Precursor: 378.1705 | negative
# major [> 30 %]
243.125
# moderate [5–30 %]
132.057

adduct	[M+Cl]-
neutral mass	343.2008
formula	C18H25N5O2
precursor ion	C18H25ClN5O2-
groups	amide; urea; benzene ring; piperidine; imidazole
smiles	CC(C)CNC(=O)N1CCCC(C(=O)Nc2cccc3[nH]cnc23)C1
instrument	Bruker timsTOF Pro 2
collision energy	40 eV
ccs	191.7
